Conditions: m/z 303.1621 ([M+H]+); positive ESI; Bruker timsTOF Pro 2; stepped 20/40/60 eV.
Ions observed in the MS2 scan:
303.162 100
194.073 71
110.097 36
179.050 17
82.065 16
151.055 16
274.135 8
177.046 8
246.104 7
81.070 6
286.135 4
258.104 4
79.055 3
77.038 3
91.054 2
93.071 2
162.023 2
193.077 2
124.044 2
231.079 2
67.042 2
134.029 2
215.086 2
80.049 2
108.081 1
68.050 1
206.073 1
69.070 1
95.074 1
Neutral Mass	302.1543
Precursor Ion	C16H20FN4O+
Formula	C16H19FN4O
Smiles	c1cc2c(NC3CCNC34CCC4)ncnc2c(F)c1OC
